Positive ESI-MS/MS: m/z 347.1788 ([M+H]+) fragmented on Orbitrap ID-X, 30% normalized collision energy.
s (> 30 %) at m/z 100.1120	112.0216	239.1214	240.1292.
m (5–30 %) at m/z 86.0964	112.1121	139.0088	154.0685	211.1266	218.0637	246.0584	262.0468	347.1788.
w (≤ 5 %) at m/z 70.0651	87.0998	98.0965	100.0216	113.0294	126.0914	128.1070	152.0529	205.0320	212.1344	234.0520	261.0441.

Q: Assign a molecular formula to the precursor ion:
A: C19H27N2O2S+
Q: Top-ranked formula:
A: C19H26N2O2S
Q: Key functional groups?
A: amide; benzene ring; thiazole
Q: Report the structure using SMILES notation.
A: CCCN(CCC)C(=O)c1sc(COc2ccc(C)cc2)nc1C
